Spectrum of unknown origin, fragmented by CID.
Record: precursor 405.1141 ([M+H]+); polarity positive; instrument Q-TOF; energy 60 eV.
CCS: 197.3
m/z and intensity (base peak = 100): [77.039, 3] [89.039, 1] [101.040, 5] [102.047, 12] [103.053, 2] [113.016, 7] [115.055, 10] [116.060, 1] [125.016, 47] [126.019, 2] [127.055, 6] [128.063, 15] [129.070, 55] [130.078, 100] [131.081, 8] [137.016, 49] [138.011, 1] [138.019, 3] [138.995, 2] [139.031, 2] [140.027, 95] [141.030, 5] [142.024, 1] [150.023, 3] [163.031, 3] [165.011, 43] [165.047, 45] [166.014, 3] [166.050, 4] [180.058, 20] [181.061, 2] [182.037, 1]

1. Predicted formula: C21H22Cl2N2O2
2. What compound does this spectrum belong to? N-[1-(4-chlorophenyl)-3-[2-(4-chlorophenyl)pyrrolidin-1-yl]-3-oxopropyl]acetamide
3. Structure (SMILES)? CC(=O)NC(CC(=O)N1CCCC1c1ccc(Cl)cc1)c1ccc(Cl)cc1
